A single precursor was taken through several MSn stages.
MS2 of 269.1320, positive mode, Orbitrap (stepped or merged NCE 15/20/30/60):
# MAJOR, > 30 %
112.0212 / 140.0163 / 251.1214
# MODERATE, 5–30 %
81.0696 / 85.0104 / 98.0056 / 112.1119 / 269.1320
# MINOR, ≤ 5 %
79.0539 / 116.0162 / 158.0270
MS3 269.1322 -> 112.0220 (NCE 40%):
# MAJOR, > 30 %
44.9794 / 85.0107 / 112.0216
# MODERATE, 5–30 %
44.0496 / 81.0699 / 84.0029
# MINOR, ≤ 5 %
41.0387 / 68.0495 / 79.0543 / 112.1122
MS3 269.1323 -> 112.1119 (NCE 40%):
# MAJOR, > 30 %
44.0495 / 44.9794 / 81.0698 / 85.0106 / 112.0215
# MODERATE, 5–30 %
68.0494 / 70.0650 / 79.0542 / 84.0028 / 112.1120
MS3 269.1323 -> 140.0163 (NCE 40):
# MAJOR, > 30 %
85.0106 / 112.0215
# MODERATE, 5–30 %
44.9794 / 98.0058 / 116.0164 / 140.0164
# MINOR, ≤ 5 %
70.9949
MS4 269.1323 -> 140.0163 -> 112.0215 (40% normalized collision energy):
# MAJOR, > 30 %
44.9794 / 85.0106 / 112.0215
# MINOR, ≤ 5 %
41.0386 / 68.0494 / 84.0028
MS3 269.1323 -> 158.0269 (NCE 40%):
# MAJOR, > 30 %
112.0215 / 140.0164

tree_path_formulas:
C13H21N2O2S+ -(C8H15NO2)-> C5H6NS+
C13H21N2O2S+ -(C6H7NO2S)-> C7H14N+
C13H21N2O2S+ -(C7H15NO)-> C6H6NOS+ -(CO)-> C5H6NS+
Question: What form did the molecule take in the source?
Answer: [M+H]+
Question: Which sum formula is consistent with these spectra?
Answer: C13H20N2O2S
Question: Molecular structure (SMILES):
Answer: CN(CC1(O)CCCC1)C(=O)CCc1cscn1
